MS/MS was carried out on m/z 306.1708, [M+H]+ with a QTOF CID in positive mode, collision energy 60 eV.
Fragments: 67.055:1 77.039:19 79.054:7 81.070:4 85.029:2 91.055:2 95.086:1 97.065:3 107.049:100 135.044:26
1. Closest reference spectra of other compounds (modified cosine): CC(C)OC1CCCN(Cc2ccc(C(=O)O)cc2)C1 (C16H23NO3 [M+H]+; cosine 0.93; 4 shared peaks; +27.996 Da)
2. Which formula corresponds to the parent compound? C17H23NO4
3. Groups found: carboxylic acid, amide, benzene ring
4. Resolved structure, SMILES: CN(Cc1ccc(C(=O)O)cc1)C(=O)CCC1CCCCO1
5. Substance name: 4-{[N-methyl-3-(oxan-2-yl)propanamido]methyl}benzoic acid
